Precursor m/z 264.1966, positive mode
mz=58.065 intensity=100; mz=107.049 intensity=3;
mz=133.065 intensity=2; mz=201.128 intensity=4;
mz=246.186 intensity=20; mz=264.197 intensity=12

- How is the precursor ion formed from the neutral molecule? [M+H]+
- Possible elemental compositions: C9H25N7S (+0.4 ppm), C13H26FNO3 (-1.3 ppm), C16H25NO2 (+3.0 ppm)
- Elemental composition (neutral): C16H25NO2
- Write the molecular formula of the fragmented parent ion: C16H26NO2+
- Class-specific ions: 58.065 = dimethyliminium
- What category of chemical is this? Organooxygen compounds / Alcohols and polyols
- Please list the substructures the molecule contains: phenol; alcohol; tertiary amine; benzene ring
- Structure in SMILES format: CN(C)CC(c1ccc(O)cc1)C1(O)CCCCC1
- Putative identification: Desvenlafaxine
- Instrument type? Orbitrap ID-X
- Collision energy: NCE 20%
